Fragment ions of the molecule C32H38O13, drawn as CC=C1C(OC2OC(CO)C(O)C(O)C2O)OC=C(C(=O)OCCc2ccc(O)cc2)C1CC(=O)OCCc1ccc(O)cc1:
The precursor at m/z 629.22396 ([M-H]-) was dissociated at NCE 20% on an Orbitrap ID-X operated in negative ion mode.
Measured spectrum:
467.16812:71[C26H27O8-] 397.12848:100[C22H21O7-] 259.09628:71[C15H15O4-] 207.06592:55[C11H11O4-]
